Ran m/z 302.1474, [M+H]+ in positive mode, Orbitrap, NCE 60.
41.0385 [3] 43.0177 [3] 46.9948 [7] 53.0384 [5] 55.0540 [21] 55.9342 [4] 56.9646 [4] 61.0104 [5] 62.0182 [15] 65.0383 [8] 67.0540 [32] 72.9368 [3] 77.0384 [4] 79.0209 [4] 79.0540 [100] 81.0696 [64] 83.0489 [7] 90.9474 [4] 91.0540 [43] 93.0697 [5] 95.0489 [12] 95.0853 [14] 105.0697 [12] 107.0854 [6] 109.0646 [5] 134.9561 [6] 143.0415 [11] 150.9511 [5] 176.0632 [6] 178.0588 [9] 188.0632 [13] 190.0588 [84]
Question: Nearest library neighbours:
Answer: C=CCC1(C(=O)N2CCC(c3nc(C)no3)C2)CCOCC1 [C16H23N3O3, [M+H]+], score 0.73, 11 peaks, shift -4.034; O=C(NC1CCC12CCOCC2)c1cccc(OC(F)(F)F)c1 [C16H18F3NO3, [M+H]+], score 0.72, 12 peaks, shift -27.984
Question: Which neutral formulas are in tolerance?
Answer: C14H18F3N3O (-0.2 ppm), C12H23N5S2 (+2.1 ppm), C16H22ClF2N (-2.5 ppm), C9H16FN9O2 (-3.2 ppm), C10H25FN3O2PS (+4.0 ppm); 16 CHNOPSFCl formulas within 5 ppm
Question: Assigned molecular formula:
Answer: C14H18F3N3O
Question: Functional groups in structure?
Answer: pyrrolidine, pyrimidine, trifluoromethyl
Question: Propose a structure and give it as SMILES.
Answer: C(F)(F)(F)c1cc(C)nc(N2CCCC23CCOCC3)n1
